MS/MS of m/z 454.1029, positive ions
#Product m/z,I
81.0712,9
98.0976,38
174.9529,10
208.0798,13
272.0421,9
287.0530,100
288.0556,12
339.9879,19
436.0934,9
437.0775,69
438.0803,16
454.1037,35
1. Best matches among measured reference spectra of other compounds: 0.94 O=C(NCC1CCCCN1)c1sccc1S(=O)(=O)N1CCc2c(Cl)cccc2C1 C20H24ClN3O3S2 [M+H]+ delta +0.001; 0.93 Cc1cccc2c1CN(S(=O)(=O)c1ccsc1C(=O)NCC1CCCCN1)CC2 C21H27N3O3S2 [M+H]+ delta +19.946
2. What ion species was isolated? [M+H]+
3. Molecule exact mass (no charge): 453.0948
4. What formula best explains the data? C20H24ClN3O3S2
5. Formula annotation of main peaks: 437.0775 C20H22ClN2O3S2+, 436.0934 C20H23ClN3O2S2+, 208.0798 C11H14NOS+, 174.9529 C5H3O3S2+, 98.0976 C6H12N+
6. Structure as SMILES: O=C(NCC1CCCCN1)c1sccc1S(=O)(=O)N1CCc2cc(Cl)ccc2C1
7. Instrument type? Bruker timsTOF Pro 2
8. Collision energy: 40 eV
9. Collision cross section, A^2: 197.4
